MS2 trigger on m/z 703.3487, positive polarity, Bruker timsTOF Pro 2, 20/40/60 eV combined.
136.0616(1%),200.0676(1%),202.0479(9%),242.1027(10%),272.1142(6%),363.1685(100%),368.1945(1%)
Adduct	[2M+Na]+
Formula	C20H24N2O3
Fragments	363.1685 C20H24N2NaO3+, 202.0479 C9H9NNaO3+
Smiles	CN1CCOC(C(=O)NCc2ccccc2OCc2ccccc2)C1
Name	N-{[2-(benzyloxy)phenyl]methyl}-4-methylmorpholine-2-carboxamide
